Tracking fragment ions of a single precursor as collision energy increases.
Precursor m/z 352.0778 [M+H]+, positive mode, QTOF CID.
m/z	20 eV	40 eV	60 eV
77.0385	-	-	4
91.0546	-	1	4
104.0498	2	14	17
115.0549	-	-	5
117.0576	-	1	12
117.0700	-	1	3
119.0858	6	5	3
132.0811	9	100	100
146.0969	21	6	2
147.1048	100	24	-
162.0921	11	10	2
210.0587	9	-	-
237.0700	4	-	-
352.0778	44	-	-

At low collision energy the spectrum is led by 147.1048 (C10H13N+); at high energy, 132.0811 (C9H10N+) takes over.
1. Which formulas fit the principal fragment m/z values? 147.1048 C10H13N+; 146.0969 C10H12N+; 132.0811 C9H10N+; 117.0576 C8H7N+; 104.0498 C7H6N+
2. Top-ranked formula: C17H18ClNO3S
3. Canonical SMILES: COc1ccc(Cl)cc1S(=O)(=O)N1c2ccccc2CCC1C
